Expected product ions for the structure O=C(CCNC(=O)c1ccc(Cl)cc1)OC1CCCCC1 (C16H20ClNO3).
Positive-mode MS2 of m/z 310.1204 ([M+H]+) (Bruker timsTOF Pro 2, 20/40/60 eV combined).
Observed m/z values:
72.044 (3, C3H6NO+), 83.086 (2, C6H11+), 111.000 (37, C6H4Cl+), 138.995 (100, C7H4ClO+), 168.021 (6, C8H7ClNO+), 210.032 (38, C10H9ClNO2+), 228.043 (25, C10H11ClNO3+)
Collision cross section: 179.6
